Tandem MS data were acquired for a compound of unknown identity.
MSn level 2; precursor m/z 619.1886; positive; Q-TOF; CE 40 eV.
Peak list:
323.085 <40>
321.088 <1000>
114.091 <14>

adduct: [2M+Na]+
formula: C13H18N2O4S
smiles: COc1ccc(S(=O)(=O)NC2(CC(N)=O)CCC2)cc1
